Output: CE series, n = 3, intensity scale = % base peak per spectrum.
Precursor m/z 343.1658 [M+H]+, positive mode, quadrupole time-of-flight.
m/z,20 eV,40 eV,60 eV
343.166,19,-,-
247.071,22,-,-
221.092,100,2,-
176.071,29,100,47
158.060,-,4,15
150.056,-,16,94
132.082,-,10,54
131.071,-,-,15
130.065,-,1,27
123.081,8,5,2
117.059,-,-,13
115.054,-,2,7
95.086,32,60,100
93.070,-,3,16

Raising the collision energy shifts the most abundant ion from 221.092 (C11H13N2O3+) to 95.086 (C7H11+).
- Assigned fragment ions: 247.071 C12H11N2O4+, 221.092 C11H13N2O3+, 176.071 C10H10NO2+, 158.060 C10H8NO+, 150.056 C8H8NO2+, 132.082 C9H10N+, 130.065 C9H8N+, 117.059 C8H7N+
- Which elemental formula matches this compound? C19H22N2O4
- Report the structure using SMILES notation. O=C(O)c1ccc2c(c1)CCC(NC(=O)C1CCCC13CC3)C(=O)N2
